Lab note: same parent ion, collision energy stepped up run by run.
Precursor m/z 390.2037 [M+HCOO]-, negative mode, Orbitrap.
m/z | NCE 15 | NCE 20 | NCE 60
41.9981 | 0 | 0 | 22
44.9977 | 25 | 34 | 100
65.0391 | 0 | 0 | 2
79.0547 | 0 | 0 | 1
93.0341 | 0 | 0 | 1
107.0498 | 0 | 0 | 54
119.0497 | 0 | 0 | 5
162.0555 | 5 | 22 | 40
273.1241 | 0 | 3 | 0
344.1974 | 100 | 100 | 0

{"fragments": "344.1974 C19H26N3O3-, 162.0555 C9H8NO2-, 107.0498 C7H7O-, 41.9981 CNO-", "formula": "C19H27N3O3", "smiles": "O=C(NCCc1cccc(O)c1)N1CCC(C(=O)N2CCCC2)CC1"}
